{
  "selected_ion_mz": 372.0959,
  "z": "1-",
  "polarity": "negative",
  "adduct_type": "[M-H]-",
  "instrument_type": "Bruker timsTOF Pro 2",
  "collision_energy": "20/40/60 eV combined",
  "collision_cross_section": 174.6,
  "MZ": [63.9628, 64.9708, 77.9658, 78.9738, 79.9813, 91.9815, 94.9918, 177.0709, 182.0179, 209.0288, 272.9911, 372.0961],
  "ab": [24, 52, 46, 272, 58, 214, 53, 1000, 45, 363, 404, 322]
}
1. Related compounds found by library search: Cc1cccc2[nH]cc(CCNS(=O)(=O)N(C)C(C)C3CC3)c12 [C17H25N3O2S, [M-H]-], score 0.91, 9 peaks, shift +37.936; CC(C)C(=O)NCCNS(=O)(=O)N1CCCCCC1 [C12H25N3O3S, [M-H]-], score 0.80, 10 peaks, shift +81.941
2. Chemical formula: C16H21ClFN3O2S
3. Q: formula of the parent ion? C16H20ClFN3O2S-
4. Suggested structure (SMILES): O=S(=O)(NCCc1c[nH]c2cc(F)c(Cl)cc12)N1CCCCCC1
5. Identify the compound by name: N-[2-(5-chloro-6-fluoro-1H-indol-3-yl)ethyl]azepane-1-sulfonamide
